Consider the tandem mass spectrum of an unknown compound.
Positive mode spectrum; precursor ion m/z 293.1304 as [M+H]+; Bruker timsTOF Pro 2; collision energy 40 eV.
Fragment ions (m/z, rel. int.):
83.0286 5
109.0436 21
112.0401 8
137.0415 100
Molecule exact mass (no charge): 292.1223
Annotate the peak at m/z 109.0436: C7H6F+
How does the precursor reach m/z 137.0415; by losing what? C7H12N2O2
Signature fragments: 109.0436 = fluorobenzyl
Which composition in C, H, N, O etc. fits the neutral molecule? C15H17FN2O3
Functional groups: amide; imide; benzene ring; aryl fluoride
2D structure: Cc1cc(F)ccc1C(=O)NCCCN1C(=O)CCC1=O
